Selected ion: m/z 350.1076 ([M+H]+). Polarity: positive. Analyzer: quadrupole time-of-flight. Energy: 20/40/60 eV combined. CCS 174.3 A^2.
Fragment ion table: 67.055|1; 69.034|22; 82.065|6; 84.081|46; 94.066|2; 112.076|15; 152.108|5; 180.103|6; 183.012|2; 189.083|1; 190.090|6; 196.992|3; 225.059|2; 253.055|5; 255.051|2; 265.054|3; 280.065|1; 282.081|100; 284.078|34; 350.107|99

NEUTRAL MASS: 349.0993
PRECURSOR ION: C17H18ClFN3O2+
FRAGMENTS: 282.081 C13H14ClFN3O+, 190.090 C11H11FN2+, 112.076 C6H10NO+, 84.081 C5H10N+, 69.034 C4H5O+
DIAGNOSTIC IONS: 84.081 = tetrahydropyridinium (piperidine type)
FORMULA: C17H17ClFN3O2
SMILES: O=C(C1CC1)N1CCCC(c2nc(-c3cccc(Cl)c3F)no2)C1
NAME: 3-[3-(3-chloro-2-fluorophenyl)-1,2,4-oxadiazol-5-yl]-1-cyclopropanecarbonylpiperidine
